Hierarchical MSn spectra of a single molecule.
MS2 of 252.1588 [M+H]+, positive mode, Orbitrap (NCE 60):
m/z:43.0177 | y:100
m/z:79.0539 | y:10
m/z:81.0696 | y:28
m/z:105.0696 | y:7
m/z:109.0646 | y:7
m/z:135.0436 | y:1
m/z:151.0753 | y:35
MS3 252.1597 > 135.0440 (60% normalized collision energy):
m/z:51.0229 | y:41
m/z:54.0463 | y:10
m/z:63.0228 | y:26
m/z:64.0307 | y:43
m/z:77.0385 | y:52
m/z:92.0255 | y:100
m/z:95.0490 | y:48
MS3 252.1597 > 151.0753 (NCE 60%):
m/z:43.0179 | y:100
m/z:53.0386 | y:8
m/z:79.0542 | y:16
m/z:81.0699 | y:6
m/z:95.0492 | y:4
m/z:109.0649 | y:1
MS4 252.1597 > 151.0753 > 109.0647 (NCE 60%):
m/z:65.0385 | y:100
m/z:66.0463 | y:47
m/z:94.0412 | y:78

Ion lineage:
C14H22NO3+ -(C6H15NO)-> C8H7O2+
C14H22NO3+ -(C5H11NO)-> C9H11O2+ -(C2H2O)-> C7H9O+
Formula: C14H21NO3
Smiles: Cc1oc(C(C)C)cc1C(=O)NCC1CCCO1
